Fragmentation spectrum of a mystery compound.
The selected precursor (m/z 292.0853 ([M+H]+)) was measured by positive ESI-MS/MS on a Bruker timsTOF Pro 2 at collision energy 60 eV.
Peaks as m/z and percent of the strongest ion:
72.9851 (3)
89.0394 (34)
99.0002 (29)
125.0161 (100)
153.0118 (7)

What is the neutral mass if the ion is [M+H]+? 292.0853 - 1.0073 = 291.0780 Da.
Of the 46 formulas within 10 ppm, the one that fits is C14H14ClN3O2 (+2.0 ppm, RDBE 9).
Main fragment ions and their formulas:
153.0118 C8H6ClO+, loss of C6H9N3O
125.0161 C7H6Cl+, loss of C7H9N3O2; chlorobenzyl
89.0394 C7H5+, loss of C7H10ClN3O2
Substructures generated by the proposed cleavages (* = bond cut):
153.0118 *C(=O)c1cc(C)cc(Cl)c1
125.0161 *c1cc(C)cc(Cl)c1
89.0394 *c1cc(*)cc(C)c1
Verdict: Cc1cc(Cl)cc(C(=O)NCc2nnc(C3CC3)o2)c1 (formula C14H14ClN3O2).
